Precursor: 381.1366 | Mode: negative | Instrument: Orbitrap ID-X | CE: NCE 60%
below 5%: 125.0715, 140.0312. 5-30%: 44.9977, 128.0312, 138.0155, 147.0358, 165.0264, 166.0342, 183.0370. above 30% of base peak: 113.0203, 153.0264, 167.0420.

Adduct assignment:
[M+HCOO]-
Which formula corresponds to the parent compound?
C16H18F2N4O2
SMILES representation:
CC(=O)N1CCC(NC(=O)Cn2cnc3cc(F)c(F)cc32)CC1
